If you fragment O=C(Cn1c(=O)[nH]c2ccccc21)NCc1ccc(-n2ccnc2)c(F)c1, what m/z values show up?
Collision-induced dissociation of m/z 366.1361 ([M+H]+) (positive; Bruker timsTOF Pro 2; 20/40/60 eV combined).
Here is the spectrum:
strong (>30%): 366.138 175.067 176.074
medium (5-30%): 148.056 190.078 147.056 192.094 119.061
weak (<5%): 163.067 101.039 156.068 162.059 155.061 121.045
